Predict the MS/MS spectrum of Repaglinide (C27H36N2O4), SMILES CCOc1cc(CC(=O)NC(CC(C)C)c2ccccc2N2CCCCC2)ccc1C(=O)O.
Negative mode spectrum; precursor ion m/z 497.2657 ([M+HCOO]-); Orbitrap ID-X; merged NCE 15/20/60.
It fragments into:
strong (>30%): 451.258 107.050 407.268
medium (5-30%): 135.081 106.042 379.237 121.029
